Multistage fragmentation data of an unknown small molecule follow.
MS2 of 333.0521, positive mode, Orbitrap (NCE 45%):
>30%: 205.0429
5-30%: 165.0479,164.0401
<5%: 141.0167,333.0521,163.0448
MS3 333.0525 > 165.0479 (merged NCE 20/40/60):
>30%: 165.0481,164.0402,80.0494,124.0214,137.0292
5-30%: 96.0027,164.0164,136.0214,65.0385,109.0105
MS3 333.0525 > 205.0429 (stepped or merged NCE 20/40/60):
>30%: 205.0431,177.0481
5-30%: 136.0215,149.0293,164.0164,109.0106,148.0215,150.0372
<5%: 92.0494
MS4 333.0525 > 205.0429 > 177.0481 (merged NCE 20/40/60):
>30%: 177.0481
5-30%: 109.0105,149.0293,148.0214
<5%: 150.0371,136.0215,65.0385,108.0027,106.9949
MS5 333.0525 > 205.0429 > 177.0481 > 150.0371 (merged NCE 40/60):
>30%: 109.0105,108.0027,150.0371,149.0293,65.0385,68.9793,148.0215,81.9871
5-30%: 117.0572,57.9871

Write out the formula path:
C16H14FN2OS2+ -(C8H5FOS)-> C8H9N2S+
C16H14FN2OS2+ -(C6H5FS)-> C10H9N2OS+ -(CO)-> C9H9N2S+ -(CHN)-> C8H8NS+
Adduct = [M+H]+
Formula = C16H13FN2OS2
Smiles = Cc1nc2cc(NC(=O)CSc3ccc(F)cc3)ccc2s1
